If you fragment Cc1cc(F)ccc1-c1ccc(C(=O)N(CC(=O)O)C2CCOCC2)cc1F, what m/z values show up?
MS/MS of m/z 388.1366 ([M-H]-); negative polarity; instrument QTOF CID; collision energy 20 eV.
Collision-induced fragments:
peak_list <- data.frame(mass = c(203.068, 259.084, 260.090, 286.142, 314.137, 324.142, 344.148, 388.137),
  relInt = c(588, 122, 198, 68, 76, 256, 250, 999),
  ion = c("C13H9F2-", "C14H13NO4-", "C15H12F2NO-", "C18H18F2N-", "C19H18F2NO-", NA, "C20H20F2NO2-", "C21H20F2NO4-"))
